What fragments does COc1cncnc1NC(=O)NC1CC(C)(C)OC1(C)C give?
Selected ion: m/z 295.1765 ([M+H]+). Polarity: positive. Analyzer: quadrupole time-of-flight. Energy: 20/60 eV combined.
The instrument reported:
109.1011 57 C8H13+
126.0664 100 C5H8N3O+
127.1135 58 C8H15O+
152.0510 59
221.1023 41
227.0956 6
237.1344 41
